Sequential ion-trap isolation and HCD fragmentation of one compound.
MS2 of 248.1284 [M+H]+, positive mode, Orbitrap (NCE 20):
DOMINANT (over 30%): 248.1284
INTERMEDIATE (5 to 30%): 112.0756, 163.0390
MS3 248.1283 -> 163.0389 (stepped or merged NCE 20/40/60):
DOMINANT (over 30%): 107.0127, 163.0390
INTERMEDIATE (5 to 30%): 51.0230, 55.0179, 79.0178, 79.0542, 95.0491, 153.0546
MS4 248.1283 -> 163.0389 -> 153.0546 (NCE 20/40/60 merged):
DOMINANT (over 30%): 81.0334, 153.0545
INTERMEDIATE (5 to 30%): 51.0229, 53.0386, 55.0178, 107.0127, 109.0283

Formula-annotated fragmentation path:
C14H18NO3+ -(C5H11N)-> C9H7O3+
FORMULA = C14H17NO3
CLASS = Organoheterocyclic compounds > Piperidines > N-acylpiperidines
SMILES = O=C(c1ccc2c(c1)OCCO2)N1CCCCC1
